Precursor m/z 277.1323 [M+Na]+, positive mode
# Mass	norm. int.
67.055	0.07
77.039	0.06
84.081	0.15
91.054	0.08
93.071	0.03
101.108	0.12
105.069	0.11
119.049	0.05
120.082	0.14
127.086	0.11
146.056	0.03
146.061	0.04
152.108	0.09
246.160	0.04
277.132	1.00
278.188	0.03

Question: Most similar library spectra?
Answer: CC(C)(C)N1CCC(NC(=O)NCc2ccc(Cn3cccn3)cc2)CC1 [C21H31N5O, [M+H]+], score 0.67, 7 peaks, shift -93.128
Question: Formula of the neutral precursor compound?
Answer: C13H19FN2O2
Question: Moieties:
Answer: amide, tertiary amine, benzene ring, aryl fluoride
Question: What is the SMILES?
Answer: CC(C)N(CCOc1ccc(F)cc1)CC(N)=O
Question: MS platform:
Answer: Bruker timsTOF Pro 2
Question: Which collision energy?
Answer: stepped 20/40/60 eV
Question: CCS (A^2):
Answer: 164.4
